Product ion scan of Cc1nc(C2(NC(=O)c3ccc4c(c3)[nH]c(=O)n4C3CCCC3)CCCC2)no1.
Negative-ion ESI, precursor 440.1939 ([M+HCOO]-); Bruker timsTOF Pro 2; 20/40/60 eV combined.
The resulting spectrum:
Mass      RA
===================
83.0251   14
133.0404  11
200.0958  6
241.0869  12
242.0937  50
282.1803  3
310.1555  57
311.1630  3
394.1893  100
CCS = 218.2
